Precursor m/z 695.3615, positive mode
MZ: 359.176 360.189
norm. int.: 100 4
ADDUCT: [2M+Na]+
FORMULA: C18H25FN2O3
INSTRUMENT: Bruker timsTOF Pro 2
COLLISION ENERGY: 40 eV
CCS: 257.0
